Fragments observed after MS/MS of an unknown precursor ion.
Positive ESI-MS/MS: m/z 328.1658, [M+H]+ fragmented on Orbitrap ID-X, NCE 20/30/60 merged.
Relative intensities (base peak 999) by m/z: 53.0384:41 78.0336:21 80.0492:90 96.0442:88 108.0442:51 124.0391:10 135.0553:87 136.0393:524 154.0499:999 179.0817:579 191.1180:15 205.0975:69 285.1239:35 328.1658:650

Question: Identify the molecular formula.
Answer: C18H21N3O3
Question: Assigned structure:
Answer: COc1ccccc1N1CCN(C(=O)c2cccn(C)c2=O)CC1
Question: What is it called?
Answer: 3-[4-(2-methoxyphenyl)piperazine-1-carbonyl]-1-methyl-1,2-dihydropyridin-2-one
